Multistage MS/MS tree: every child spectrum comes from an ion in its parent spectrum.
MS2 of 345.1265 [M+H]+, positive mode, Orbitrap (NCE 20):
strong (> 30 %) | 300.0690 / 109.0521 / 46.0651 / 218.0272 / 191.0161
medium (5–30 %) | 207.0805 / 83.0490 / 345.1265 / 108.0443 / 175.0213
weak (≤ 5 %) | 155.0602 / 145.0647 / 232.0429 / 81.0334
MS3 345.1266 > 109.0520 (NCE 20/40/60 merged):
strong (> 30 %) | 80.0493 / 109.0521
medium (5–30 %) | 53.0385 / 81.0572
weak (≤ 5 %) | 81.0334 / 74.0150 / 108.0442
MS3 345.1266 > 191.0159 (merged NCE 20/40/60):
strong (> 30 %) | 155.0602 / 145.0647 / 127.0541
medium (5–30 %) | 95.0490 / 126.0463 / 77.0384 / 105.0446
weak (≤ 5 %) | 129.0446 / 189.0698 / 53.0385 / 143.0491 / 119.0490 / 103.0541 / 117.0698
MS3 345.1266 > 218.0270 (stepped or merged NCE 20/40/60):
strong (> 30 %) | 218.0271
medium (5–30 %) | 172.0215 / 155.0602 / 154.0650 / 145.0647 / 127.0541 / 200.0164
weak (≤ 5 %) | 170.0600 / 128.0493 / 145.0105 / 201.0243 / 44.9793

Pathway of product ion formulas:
C18H21N2O3S+ -(C12H14NO2S)-> C6H7NO+
C18H21N2O3S+ -(C8H14N2O)-> C10H7O2S+
C18H21N2O3S+ -(C7H13NO)-> C11H8NO2S+
Q: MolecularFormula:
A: C18H20N2O3S
Q: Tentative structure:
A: CN(C)C(CNS(=O)(=O)c1ccc2ccccc2c1)c1ccco1
